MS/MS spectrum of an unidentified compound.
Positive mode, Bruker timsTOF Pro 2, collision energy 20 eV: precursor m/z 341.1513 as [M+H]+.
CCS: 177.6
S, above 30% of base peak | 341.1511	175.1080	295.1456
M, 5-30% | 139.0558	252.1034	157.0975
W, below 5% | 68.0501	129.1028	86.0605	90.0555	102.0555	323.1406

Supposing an [M+H]+ ion, M works out to 341.1513 - 1.0073 = 340.1440 Da.
A 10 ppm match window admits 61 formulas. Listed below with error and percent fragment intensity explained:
C9H21FN8O3S -0.3 ppm, 91%
C16H21FN2O5 +1.7 ppm, 97%
C12H26ClN4O3P +2.7 ppm, 90%
C10H22FN6O4P +4.7 ppm, 97%
C19H20N2O4 +5.0 ppm, 90%
Rather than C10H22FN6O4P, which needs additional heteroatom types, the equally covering C16H21FN2O5 is selected (+1.7 ppm, RDBE 7).
Main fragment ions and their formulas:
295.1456 C15H20FN2O3+, loss of formic acid (or H2O + CO) (CH2O2)
252.1034 C13H15FNO3+, loss of C3H7NO2
175.1080 C7H15N2O3+, loss of C9H7FO2
157.0975 C7H13N2O2+, loss of C9H9FO3
139.0558 C8H8FO+, loss of C8H14N2O4
129.1028 C6H13N2O+, loss of C10H9FO4
68.0501 C4H6N+, loss of C12H16FNO5
Proposed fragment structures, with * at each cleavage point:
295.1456 *CN(C)C1CN(C(=O)Cc2ccc(OC)c(F)c2)CC1O
252.1034 *C1CN(C(=O)Cc2ccc(OC)c(F)c2)CC1O
175.1080 *N1CC(O)C(N(C)CC(=O)O)C1
139.0558 *Cc1ccc(OC)c(F)c1
Structure: COc1ccc(CC(=O)N2CC(O)C(N(C)CC(=O)O)C2)cc1F (C16H21FN2O5).
The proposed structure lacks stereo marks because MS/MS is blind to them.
